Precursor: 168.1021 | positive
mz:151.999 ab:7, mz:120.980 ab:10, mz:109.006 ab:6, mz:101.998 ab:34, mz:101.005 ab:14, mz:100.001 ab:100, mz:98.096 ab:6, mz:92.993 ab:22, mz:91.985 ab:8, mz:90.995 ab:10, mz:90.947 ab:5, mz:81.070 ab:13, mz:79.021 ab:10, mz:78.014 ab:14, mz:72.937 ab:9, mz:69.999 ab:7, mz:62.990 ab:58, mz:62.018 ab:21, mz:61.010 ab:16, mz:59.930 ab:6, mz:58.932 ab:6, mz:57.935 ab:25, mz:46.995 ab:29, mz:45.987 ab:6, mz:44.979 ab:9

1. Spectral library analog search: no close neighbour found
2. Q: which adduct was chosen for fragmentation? [M+H-H2O]+
3. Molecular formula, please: C9H15NO3
4. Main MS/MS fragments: 98.096 C6H12N+; 81.070 C6H9+
5. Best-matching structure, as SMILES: CC(=O)NC(C(=O)O)C1CCCC1
6. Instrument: Orbitrap ID-X
7. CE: NCE 60
